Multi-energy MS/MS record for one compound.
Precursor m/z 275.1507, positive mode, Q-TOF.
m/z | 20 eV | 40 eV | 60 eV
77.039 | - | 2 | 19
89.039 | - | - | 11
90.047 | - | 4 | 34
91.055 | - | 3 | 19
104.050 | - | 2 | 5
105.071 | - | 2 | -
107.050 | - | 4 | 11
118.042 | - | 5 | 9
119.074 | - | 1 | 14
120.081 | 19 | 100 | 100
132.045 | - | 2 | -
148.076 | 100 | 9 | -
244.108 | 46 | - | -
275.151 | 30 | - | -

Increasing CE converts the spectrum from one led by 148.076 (C9H10NO+) to one led by 120.081 (C8H10N+).
Question: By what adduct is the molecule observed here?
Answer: [M+H]+
Question: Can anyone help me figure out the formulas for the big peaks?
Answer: 244.108 C13H14N3O2+; 148.076 C9H10NO+; 120.081 C8H10N+; 119.074 C8H9N+; 107.050 C7H7O+; 91.055 C7H7+; 90.047 C7H6+; 89.039 C7H5+
Question: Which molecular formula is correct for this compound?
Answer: C14H18N4O2
Question: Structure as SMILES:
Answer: CCCc1nnc(NCc2ccc(C(=O)NC)cc2)o1
